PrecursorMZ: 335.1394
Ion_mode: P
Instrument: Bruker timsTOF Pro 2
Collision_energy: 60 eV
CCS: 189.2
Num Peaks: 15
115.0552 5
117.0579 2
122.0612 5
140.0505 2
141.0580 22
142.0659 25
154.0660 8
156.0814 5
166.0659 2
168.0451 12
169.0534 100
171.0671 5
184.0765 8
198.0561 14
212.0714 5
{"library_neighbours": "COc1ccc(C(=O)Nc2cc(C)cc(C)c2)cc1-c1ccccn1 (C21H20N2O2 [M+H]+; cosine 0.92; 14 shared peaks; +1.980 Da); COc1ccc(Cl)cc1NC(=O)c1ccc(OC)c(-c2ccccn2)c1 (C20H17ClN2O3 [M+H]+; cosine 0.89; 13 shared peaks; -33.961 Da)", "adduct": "[M+H]+", "formula": "C20H18N2O3", "fragments": "198.0561 C12H8NO2+; 184.0765 C12H10NO+; 169.0534 C11H7NO+; 168.0451 C11H6NO+; 154.0660 C11H8N+; 142.0659 C10H8N+; 141.0580 C10H7N+; 122.0612 C7H8NO+", "smiles": "COc1ccc(C(=O)Nc2ccc(O)c(C)c2)cc1-c1ccccn1"}
